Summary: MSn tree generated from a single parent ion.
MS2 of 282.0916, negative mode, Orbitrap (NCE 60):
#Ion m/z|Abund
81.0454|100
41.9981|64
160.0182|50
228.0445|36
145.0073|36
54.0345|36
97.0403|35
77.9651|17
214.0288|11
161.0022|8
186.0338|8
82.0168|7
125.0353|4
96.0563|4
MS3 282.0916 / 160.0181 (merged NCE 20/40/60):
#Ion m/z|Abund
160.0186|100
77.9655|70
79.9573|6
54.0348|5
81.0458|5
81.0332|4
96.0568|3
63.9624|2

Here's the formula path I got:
C12H16N3O3S-, minus C8H10O gives C4H6N3O2S-
{"adduct": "[M-H]-", "formula": "C12H17N3O3S", "smiles": "CC1CC=CCC1C(=O)NS(=O)(=O)c1ccnn1C"}
